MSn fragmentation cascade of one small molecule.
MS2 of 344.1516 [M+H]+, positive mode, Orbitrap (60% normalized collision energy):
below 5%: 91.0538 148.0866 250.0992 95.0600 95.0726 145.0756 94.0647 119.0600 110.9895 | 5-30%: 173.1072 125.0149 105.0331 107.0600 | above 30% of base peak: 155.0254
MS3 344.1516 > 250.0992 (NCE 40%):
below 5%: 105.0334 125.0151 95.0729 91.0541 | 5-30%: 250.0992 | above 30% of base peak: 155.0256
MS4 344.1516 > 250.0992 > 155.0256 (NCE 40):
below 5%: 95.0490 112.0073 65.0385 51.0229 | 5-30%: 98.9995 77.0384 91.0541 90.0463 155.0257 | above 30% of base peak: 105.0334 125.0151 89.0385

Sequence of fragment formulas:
C19H23ClN3O+ -(C5H6N2)-> C14H17ClNO+ -(C6H9N)-> C8H8ClO+
formula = C19H22ClN3O
smiles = c1ccc(CN2CCC3CN(c4ccccn4)CC32)c(Cl)c1OC
